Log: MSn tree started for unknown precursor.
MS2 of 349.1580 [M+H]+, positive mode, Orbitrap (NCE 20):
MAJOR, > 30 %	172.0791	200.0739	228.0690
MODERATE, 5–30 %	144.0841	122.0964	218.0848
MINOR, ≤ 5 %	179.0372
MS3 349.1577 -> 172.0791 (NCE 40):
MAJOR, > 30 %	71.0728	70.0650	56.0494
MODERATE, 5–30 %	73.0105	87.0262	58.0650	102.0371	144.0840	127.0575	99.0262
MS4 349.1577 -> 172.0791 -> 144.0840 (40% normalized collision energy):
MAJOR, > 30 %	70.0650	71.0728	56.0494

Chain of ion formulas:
C18H25N2O3S+ -(C10H11NO2)-> C8H14NOS+ -(CO)-> C7H14NS+
Question: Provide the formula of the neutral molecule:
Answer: C18H24N2O3S
Question: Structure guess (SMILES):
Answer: CCC1SC(CC)C(=O)N(CC(=O)Nc2cccc(C)c2C)C1=O
